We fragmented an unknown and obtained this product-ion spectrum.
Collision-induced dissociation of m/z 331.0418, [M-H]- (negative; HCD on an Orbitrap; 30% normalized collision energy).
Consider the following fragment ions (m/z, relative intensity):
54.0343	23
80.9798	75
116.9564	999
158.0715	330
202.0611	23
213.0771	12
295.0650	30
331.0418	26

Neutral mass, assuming [M-H]-: 331.0418 + 1.0073 = 332.0491 Da.
Mass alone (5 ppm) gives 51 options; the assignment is C15H13ClN4OS, error -2.4 ppm, RDBE 11.
Peak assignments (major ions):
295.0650 C15H11N4OS-, loss of hydrogen chloride (ClH)
158.0715 C9H8N3-, loss of C6H4ClNOS
116.9564 C4H2ClS-, loss of C11H10N4O
80.9798 C4HS-, loss of C11H11ClN4O
Substructures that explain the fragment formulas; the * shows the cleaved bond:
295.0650 *c1ccc(C(=O)NCc2cc(-c3ccncc3)nn2C)s1
158.0715 *c1cc(-c2ccncc2)nn1C
116.9564 *c1ccc(Cl)s1
80.9798 *c1ccc(*)s1
Answer: C15H13ClN4OS, Cn1nc(-c2ccncc2)cc1CNC(=O)c1ccc(Cl)s1
A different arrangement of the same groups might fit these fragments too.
